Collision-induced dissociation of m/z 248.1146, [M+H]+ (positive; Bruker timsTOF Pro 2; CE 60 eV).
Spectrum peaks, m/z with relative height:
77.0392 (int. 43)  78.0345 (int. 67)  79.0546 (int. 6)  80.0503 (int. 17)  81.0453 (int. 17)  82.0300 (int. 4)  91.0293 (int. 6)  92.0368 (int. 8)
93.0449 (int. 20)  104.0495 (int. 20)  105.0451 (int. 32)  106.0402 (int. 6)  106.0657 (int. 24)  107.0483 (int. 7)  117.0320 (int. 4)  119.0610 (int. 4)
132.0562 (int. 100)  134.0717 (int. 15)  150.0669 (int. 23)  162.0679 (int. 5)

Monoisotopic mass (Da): 247.1069. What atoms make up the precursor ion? C11H14N5O2+. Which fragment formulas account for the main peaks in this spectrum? 134.0717 C7H8N3+, 132.0562 C7H6N3+, 81.0453 C4H5N2+. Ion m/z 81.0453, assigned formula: C4H5N2+. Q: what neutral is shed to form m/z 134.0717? C4H6N2O2. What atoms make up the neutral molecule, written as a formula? C11H13N5O2. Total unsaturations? 8. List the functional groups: amide; urea; pyridine; pyrazole. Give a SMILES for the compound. CNC(=O)N(C)C(=O)c1cnc2[nH]nc(C)c2c1.
